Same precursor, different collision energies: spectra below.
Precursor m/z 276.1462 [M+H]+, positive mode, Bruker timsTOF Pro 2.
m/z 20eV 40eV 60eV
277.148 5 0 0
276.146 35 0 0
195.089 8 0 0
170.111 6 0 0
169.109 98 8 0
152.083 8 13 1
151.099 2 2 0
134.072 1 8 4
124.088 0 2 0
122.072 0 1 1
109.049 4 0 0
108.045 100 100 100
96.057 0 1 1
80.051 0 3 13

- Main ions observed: 169.109 C7H13N4O+, 152.083 C7H10N3O+, 108.045 C6H6NO+, 80.051 C5H6N+
- Empirical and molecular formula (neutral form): C13H17N5O2
- Output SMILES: c1cc(C(=O)NCC2CCC(c3ncn[nH]3)O2)c(C)[nH]1
